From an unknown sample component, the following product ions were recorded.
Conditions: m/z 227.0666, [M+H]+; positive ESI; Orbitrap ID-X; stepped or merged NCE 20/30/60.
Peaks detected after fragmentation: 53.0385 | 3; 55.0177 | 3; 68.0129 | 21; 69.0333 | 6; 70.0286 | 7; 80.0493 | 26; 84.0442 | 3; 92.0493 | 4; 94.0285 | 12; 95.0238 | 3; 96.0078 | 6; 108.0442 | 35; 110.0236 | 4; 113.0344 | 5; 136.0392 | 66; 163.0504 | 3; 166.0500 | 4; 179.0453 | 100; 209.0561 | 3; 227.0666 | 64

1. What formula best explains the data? C9H10N2O5
2. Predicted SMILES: c1(=O)ccn2c(n1)OC1C(O)C(CO)OC12
